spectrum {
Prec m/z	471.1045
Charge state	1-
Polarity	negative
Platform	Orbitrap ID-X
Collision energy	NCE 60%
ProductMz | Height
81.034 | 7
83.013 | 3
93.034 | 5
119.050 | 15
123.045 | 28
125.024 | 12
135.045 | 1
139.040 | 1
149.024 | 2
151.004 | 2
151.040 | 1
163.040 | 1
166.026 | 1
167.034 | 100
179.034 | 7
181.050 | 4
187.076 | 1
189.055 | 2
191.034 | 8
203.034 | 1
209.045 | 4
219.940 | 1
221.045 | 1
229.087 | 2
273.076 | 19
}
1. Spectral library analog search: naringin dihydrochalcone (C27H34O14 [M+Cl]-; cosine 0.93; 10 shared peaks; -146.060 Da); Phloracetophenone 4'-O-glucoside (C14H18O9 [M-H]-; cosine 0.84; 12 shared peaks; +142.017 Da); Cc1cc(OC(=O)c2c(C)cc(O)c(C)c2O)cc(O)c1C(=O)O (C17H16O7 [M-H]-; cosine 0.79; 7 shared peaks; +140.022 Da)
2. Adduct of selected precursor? [M+Cl]-
3. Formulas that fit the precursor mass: C22H26Cl2F4 (+0.8 ppm), C17H19F2N8O2P (+3.3 ppm), C16H29N4O4PS2 (-3.9 ppm), C21H24O10 (-4.2 ppm), C16H24N2O12 (+5.0 ppm); 133 CHNOPSFCl formulas within 5 ppm
4. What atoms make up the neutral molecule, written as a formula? C21H24O10
5. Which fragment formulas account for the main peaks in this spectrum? 273.076 C15H13O5-, 167.034 C8H7O4-, 123.045 C7H7O2-
6. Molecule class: Flavonoids / Flavonoid glycosides
7. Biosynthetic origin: Shikimates and Phenylpropanoids; Flavonoids
8. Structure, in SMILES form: O=C(CCc1ccc(O)cc1)c1c(O)cc(OC2OC(CO)C(O)C(O)C2O)cc1O
9. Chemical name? Trilobatin
10. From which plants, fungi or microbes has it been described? Lithocarpus polystachyus, Lithocarpus litseifolius, among others
